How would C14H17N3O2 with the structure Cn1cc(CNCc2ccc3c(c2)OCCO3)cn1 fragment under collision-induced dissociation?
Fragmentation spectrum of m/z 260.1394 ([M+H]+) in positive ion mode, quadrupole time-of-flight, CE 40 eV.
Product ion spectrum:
STRONG, >30%: 149.061 | MEDIUM, 5-30%: 77.039 93.071 95.061 105.035 121.067 123.045 124.049
Collision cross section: 165.3
